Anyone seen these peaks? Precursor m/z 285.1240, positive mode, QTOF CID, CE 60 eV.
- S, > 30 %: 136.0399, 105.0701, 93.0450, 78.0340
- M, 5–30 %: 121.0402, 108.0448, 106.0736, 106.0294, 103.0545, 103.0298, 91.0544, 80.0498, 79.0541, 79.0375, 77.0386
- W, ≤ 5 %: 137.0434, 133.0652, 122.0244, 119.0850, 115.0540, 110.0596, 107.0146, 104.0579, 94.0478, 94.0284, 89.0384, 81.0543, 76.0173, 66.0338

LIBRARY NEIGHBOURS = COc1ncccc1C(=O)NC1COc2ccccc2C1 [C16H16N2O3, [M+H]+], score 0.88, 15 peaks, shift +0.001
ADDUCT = [M+H]+
FORMULA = C16H16N2O3
FRAGMENTS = 136.0399 C7H6NO2+; 105.0701 C8H9+; 93.0450 C5H5N2+; 78.0340 C5H4N+; 77.0386 C6H5+
SMILES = COc1ncccc1C(=O)NC1CCOc2ccccc21
